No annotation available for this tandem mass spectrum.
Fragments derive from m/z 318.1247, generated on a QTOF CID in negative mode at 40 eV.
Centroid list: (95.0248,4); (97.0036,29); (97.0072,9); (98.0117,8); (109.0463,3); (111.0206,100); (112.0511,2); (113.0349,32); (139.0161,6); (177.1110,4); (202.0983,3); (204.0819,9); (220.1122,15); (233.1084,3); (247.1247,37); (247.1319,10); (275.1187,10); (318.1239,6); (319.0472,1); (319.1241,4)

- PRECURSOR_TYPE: [M-H]-
- Neutral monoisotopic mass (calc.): 319.1332
- Precursor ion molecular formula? C16H17FN3O3-
- Which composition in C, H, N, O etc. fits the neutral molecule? C16H18FN3O3
- DBE: 9
- What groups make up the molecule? amide, imide, urea, benzene ring, aryl fluoride
- Annotated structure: N1C(=O)CN(CC(=O)NC2(c3ccc(F)cc3)CCCC2)C1=O
- Putative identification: 2-(2,4-dioxoimidazolidin-1-yl)-N-[1-(4-fluorophenyl)cyclopentyl]acetamide
